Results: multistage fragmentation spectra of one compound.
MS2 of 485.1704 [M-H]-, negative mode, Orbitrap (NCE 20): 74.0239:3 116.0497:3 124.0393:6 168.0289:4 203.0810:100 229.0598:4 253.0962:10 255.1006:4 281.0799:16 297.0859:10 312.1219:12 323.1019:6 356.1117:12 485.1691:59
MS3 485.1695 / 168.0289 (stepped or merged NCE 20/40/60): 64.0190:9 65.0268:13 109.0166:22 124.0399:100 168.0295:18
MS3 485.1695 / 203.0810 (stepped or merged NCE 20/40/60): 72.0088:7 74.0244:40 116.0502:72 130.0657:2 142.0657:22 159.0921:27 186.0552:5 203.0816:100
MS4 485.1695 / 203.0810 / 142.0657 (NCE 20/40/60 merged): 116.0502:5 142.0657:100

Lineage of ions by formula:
C28H25N2O6-, minus C17H14O4 gives C11H11N2O2-, minus CH3NO2 gives C10H8N-
Q: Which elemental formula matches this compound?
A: C28H26N2O6
Q: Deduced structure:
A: Cc1oc2cc3oc(=O)c(CCC(=O)NC(Cc4c[nH]c5ccccc45)C(=O)O)c(C)c3cc2c1C
Q: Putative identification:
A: EiM07-28450
